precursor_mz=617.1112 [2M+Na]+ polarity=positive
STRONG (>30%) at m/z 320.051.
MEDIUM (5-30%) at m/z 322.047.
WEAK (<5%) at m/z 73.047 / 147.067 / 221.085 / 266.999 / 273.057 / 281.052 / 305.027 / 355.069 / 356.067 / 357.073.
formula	C12H15N3O2S2
instrument	Bruker timsTOF Pro 2
collision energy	40 eV
ccs	231.2
